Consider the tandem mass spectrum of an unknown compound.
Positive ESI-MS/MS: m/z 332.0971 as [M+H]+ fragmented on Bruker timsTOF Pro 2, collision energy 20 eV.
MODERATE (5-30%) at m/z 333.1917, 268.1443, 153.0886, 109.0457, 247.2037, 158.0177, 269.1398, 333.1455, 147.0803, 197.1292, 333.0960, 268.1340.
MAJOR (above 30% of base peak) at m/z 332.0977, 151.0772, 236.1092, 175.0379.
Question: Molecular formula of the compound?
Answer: C14H18FNO5S
Question: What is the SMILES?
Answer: COCC1(C(=O)O)CCCN1S(=O)(=O)Cc1cccc(F)c1
